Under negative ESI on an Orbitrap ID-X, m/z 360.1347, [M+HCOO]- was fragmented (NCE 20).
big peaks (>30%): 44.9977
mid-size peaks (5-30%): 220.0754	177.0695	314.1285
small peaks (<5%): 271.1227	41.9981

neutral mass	315.1365
formula	C12H21N5O3S
smiles	C1CN(S(C)(=O)=O)CCCN1C(=O)NCc1cn[nH]c1C
